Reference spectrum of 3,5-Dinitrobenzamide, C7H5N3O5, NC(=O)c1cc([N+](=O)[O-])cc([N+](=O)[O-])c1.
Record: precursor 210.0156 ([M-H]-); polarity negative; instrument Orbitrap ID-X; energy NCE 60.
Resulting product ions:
Major: 41.9981
Moderate: 45.9930 / 63.0236
Minor: 91.0185
